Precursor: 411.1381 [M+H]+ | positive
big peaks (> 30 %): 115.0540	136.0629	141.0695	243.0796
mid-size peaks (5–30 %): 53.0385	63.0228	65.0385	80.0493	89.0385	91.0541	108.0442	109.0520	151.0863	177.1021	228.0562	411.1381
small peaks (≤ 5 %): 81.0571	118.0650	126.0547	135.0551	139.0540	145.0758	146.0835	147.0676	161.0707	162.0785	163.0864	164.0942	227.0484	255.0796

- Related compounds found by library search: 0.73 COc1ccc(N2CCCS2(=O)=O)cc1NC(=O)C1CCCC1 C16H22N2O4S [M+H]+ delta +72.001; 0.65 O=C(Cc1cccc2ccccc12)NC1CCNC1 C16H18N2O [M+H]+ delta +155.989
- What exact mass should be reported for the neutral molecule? 410.1300
- Determine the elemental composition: C22H22N2O4S
- Key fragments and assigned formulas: 243.0796 C10H15N2O3S+; 228.0562 C9H12N2O3S+; 177.1021 C10H13N2O+; 151.0863 C8H11N2O+; 146.0835 C9H10N2+; 136.0629 C7H8N2O+; 91.0541 C7H7+; 89.0385 C7H5+
- What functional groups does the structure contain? amide; methoxy; aniline nitrogen; sulfonamide; benzene ring
- Predicted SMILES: COc1ccc(N2CCCS2(=O)=O)cc1NC(=O)Cc1cccc2ccccc12
- MS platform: Orbitrap ID-X, MSn scans merged into one pseudo-MS2
- Collision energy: stepped or merged NCE 20/30/40/60
